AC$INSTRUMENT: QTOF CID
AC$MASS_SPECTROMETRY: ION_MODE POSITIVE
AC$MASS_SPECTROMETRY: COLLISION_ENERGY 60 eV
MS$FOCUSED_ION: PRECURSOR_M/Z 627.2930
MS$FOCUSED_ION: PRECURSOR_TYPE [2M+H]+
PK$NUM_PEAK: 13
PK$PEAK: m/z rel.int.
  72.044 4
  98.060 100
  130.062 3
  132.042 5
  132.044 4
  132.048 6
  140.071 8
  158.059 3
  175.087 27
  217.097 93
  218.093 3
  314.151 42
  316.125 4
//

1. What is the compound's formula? C17H19N3O3
2. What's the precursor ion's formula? C34H39N6O6+
3. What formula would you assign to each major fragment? 314.151 C17H20N3O3+, 217.097 C12H13N2O2+, 175.087 C10H11N2O+, 140.071 C7H10NO2+, 98.060 C5H8NO+
4. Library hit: 4-({1-[2-(6-oxopiperidin-2-yl)acetyl]azetidin-3-yl}oxy)benzonitrile
5. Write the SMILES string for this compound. C(=O)(CC1CCCC(=O)N1)N1CC(Oc2ccc(C#N)cc2)C1
